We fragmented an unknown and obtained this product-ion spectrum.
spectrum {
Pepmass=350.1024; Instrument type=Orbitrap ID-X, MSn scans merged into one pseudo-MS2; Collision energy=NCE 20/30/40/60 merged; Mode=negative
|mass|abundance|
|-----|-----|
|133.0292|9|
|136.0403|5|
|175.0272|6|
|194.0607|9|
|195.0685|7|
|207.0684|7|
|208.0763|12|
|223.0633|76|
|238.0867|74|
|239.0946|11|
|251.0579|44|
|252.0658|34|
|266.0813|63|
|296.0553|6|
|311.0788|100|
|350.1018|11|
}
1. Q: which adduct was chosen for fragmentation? [M-H]-
2. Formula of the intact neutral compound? C20H17NO5
3. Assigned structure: c1cccc(NC(=O)C=Cc2ccc(OCC#C)c(OC)c2)c1C(=O)O
